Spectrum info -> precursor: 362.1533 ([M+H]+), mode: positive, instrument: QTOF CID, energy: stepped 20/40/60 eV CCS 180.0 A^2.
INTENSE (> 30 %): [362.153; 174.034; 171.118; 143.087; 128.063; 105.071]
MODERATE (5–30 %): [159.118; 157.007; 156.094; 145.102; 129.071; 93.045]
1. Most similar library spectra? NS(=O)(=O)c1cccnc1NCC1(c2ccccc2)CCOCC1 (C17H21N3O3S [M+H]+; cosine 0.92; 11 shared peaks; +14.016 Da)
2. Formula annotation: C18H23N3O3S
3. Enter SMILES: Cc1ccccc1C1(CNc2ncccc2S(N)(=O)=O)CCOCC1
